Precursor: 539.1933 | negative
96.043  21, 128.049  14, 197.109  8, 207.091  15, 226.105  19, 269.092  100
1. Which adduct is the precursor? [2M-H]-
2. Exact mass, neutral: 270.1004
3. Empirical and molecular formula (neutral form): C15H14N2O3
4. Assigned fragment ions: 269.092 C15H13N2O3-, 207.091 C14H11N2-, 197.109 C13H13N2-, 128.049 C9H6N-
5. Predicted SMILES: C=CCN(CC(=O)O)C(=O)c1ccc2ncccc2c1
6. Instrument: Bruker timsTOF Pro 2
7. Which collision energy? stepped 20/40/60 eV
8. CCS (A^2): 226.7
